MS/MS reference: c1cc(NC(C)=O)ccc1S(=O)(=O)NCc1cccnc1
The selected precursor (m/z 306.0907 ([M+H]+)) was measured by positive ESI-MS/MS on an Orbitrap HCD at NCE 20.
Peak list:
306.0907 100 C14H16N3O3S+
264.0802 19 C12H14N3O2S+
288.0803 5 C14H14N3O2S+
